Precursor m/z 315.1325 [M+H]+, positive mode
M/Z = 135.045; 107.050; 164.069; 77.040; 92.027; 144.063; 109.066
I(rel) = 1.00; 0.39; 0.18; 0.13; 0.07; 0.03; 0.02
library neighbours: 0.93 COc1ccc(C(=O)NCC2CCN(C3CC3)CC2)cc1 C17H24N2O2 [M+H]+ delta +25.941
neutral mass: 314.1242
formula: C15H17F3N2O2
groups: amide, methoxy, secondary amine, benzene ring, piperidine, pyrrolidine, trifluoromethyl
smiles: C12(C(F)(F)F)CNCC1(CNC(=O)c1cccc(OC)c1)C2
instrument: Bruker timsTOF Pro 2
collision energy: 40 eV
ccs: 169.3
